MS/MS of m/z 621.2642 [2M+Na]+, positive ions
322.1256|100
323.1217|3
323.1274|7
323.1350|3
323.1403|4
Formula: C15H17N5O2
Instrument: Bruker timsTOF Pro 2
Collision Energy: 40 eV
Ccs: 269.1
